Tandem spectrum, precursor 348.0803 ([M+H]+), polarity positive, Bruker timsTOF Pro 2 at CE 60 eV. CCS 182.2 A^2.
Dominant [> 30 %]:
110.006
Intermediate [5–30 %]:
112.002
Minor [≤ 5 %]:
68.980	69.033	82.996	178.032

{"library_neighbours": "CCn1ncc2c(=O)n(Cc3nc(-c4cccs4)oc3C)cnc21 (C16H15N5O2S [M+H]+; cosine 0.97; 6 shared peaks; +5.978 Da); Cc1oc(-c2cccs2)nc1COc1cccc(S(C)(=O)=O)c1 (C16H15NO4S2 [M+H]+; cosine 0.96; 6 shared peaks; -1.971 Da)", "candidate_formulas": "C19H13N3O2S (+0.5 ppm), C24H10FNO (-4.7 ppm), C16H17N3O2S2 (-9.2 ppm); 102 CHNOPSFCl formulas within 10 ppm", "formula": "C19H13N3O2S", "rdbe": "15", "smiles": "O=c1c(C#N)cn(Cc2nc(-c3cccs3)oc2C)c2ccccc12"}
